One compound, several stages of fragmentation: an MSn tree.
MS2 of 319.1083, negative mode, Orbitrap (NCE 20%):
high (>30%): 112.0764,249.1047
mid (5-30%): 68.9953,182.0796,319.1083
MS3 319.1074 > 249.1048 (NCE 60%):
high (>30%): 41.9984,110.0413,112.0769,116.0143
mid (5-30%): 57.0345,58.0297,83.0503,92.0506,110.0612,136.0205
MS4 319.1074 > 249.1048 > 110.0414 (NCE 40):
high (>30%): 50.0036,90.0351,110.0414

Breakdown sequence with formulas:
C14H15F4N2O2- -(CHF3)-> C13H14FN2O2- -(C7H9NO2)-> C6H5FN-
- Ion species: [M-H]-
- Write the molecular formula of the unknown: C14H16F4N2O2
- Assigned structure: O=C(Nc1cccc(F)c1)N1CCC(C(O)C(F)(F)F)CC1
